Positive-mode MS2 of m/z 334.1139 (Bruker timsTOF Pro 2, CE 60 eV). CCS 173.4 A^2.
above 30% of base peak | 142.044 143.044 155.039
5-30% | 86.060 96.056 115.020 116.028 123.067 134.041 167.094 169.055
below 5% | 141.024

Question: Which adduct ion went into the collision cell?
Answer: [M+H]+
Question: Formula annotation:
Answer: C15H16FN5OS
Question: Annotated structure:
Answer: Cn1c(SCc2cc(C#N)ccc2F)nnc1N1CCOCC1
Question: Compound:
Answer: 4-fluoro-3-({[4-methyl-5-(morpholin-4-yl)-4H-1,2,4-triazol-3-yl]sulfanyl}methyl)benzonitrile
